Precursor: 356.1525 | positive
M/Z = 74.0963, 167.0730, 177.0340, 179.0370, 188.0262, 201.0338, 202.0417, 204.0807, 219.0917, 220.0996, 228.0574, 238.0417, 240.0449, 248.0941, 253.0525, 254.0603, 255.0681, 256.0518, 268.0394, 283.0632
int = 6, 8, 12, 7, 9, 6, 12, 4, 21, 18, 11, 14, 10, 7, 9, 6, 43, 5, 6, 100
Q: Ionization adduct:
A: [M+H]+
Q: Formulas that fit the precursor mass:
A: C20H22ClN3O (+0.2 ppm), C9H20F2N9O2P (+1.9 ppm), C16H23FN3O3P (-2.5 ppm); 30 CHNOPSFCl formulas within 5 ppm
Q: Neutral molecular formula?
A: C20H22ClN3O
Q: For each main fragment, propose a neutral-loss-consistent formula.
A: 283.0632 C16H12ClN2O+; 255.0681 C15H12ClN2+; 238.0417 C15H9ClN+; 220.0996 C15H12N2+; 219.0917 C15H11N2+
Q: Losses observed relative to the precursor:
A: C4H11N (diethylamine) to 283.0632
Q: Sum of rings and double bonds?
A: 11
Q: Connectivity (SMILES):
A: CCN(CC)Cc1cc(Nc2ccnc3cc(Cl)ccc23)ccc1O
Q: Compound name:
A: amodiaquine
Q: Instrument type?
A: Orbitrap ID-X
Q: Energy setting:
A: NCE 60%
